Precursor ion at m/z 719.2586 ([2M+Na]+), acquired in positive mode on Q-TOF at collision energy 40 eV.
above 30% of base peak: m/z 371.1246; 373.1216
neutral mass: 348.1353
formula: C17H21ClN4O2
fragments: 371.1246 C17H21ClN4NaO2+
